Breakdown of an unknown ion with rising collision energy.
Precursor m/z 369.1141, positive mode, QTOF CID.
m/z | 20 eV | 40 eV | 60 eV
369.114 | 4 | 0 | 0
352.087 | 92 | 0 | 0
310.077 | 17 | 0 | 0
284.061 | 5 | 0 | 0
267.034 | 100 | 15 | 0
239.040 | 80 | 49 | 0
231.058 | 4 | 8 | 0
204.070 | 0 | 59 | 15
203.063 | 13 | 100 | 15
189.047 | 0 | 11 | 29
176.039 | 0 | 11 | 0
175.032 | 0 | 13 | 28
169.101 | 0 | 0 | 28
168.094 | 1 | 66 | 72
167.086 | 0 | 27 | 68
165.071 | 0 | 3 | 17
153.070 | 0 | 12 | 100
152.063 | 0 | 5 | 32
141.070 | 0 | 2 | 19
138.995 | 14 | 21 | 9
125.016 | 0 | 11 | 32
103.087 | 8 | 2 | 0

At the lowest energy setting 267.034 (C14H13Cl2O+) is the base peak; at the highest, 153.070 (C12H9+) is.
Adduct	[M+H]+
Fragments	352.087 C18H20Cl2NO2+, 310.077 C16H18Cl2NO+, 267.034 C14H13Cl2O+, 239.040 C13H13Cl2+, 204.070 C13H13Cl+, 203.063 C13H12Cl+, 189.047 C12H10Cl+, 176.039 C11H9Cl+
Formula	C18H22Cl2N2O2
Smiles	CC(CC(N)=O)NC(=O)C1C(C=C(Cl)c2ccc(Cl)cc2)C1(C)C
Name	rac-3-{[(1R,3S)-3-[2-chloro-2-(4-chlorophenyl)ethenyl]-2,2-dimethylcyclopropyl]formamido}butanamide
